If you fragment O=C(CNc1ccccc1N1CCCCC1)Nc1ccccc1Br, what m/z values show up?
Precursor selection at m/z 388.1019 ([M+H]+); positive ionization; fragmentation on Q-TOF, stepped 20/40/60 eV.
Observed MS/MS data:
high: 173.108,189.139,388.102
mid: 118.053,119.061,120.068,130.066,132.070,133.077,145.077,146.084,147.091,161.109,176.131
low: 94.066,106.066,108.069,121.076,131.061,159.093
Collision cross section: 181.3
